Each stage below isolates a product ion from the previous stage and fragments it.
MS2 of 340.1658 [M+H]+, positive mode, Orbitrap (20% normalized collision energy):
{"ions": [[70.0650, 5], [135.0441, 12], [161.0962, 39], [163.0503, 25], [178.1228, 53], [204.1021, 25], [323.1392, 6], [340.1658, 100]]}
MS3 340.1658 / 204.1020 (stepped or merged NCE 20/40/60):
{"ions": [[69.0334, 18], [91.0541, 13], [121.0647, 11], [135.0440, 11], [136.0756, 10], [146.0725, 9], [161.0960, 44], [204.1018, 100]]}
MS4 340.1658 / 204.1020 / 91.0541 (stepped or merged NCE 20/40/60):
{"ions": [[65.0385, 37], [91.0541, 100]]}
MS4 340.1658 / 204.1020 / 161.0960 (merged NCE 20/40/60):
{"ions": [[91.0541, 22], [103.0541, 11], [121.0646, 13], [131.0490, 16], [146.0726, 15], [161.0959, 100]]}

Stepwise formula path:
C19H22N3O3+, minus C7H8N2O gives C12H14NO2+, minus C5H7NO2 gives C7H7+
C19H22N3O3+, minus C7H8N2O gives C12H14NO2+, minus CHNO gives C11H13O+
{"formula": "C19H21N3O3", "smiles": "COc1ccc(C2CCN(C(=O)Nc3ccc(C(N)=O)cc3)C2)cc1"}
